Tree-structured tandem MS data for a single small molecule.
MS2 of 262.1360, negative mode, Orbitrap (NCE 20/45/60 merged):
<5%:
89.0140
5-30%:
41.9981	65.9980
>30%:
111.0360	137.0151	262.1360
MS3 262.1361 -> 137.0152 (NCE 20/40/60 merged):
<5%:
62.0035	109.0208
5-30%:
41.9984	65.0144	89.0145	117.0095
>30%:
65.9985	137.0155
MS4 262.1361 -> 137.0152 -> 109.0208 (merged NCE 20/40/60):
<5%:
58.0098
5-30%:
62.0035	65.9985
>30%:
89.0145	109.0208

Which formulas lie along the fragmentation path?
C14H17FN3O- -(C8H15N)-> C6H2FN2O- -(CO)-> C5H2FN2-
{"adduct": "[M-H]-", "formula": "C14H18FN3O", "smiles": "O=C(Nc1ccc(F)nc1)N1CC2CCCC(C2)C1"}
